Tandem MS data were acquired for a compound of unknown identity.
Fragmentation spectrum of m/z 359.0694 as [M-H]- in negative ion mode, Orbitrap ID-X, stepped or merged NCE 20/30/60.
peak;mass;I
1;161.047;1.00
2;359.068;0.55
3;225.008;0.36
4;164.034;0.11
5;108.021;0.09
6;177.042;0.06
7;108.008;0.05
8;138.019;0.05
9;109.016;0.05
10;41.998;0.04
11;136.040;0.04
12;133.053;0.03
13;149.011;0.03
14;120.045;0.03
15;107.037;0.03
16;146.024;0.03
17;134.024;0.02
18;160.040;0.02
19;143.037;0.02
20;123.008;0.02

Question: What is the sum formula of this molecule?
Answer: C17H16N2O5S
Question: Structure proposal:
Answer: CC1Oc2ccc(S(=O)(=O)N3CCOc4ccccc43)cc2NC1=O
